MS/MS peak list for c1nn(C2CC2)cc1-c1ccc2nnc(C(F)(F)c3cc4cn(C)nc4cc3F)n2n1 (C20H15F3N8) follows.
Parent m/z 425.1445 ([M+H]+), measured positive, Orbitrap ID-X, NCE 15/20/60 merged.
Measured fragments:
strong (>30%): 425.1450 [C20H16F3N8+] 185.0828 206.0531 405.1389 [C20H15F2N8+] 145.0762
medium (5-30%): 199.0483 [C9H6F3N2+] 158.0716 244.0694
